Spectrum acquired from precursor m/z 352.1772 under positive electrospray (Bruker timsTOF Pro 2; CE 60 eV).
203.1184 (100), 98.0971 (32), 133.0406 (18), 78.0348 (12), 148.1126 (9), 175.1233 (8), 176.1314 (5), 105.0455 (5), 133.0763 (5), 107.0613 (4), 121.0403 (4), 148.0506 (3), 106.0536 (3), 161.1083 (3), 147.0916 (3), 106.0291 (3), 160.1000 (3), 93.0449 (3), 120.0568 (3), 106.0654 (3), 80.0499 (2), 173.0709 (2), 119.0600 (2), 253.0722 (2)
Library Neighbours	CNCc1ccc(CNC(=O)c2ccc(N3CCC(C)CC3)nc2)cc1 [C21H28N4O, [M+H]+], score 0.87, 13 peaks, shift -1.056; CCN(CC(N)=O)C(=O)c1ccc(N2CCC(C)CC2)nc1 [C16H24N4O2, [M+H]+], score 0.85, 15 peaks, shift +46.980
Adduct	[M+H]+
Candidate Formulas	C12H26F4N3O2P (+0.1 ppm), C19H21N5O2 (+1.1 ppm), C15H29NO6S (-4.7 ppm); 41 CHNOPSFCl formulas within 10 ppm
Formula	C19H21N5O2
Rdbe	12
Smiles	CC1CCN(c2ccc(C(=O)N3CC(=O)Nc4cnccc43)cn2)CC1
Name	1-[6-(4-methylpiperidin-1-yl)pyridine-3-carbonyl]-1H,2H,3H,4H-pyrido[3,4-b]pyrazin-3-one
